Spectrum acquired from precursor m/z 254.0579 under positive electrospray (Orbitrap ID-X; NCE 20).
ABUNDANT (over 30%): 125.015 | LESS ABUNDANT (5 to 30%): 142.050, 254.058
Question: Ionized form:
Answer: [M+H]+
Question: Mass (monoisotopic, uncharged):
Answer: 253.0506
Question: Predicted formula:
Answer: C12H12ClNO3
Question: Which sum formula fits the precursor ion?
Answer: C12H13ClNO3+
Question: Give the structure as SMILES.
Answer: O=C(O)C1CC(=O)N(Cc2ccc(Cl)cc2)C1
